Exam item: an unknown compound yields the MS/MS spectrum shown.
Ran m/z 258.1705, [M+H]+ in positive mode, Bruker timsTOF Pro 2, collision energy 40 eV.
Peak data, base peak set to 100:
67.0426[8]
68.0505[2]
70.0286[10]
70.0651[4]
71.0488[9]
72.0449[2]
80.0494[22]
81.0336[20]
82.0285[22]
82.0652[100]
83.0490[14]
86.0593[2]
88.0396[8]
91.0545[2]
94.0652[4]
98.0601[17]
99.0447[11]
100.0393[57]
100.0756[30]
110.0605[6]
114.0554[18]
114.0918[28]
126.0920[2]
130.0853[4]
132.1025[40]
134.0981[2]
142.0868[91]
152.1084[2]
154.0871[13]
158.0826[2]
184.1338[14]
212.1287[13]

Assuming [M+H]+, subtracting the adduct gives 258.1705 - 1.0073 = 257.1632 Da for the neutral.
10 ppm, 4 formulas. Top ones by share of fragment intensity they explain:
C13H23NO4 +2.0 ppm, 97%
C14H19N5 -3.2 ppm, 23%
C11H20FN5O -7.6 ppm, 52%
m/z 154.0871 cannot arise from C11H20FN5O, but from C13H23NO4 it is readily C8H12NO2+.
Preferred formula C13H23NO4 -- +2.0 ppm, RDBE 3, strongest fragment support.
Which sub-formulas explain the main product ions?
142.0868 C7H12NO2+, loss of C6H12O2
132.1025 C6H14NO2+, loss of C7H10O2
100.0756 C5H10NO+, loss of C8H14O3
100.0393 C4H6NO2+, loss of C9H18O2
82.0652 C5H8N+, loss of C8H16O4
For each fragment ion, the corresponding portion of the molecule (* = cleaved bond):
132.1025 *N1CC(OC)CC1CO
Confirmed: CCOC1CC(C(=O)N2CC(OC)CC2CO)C1 (C13H23NO4).
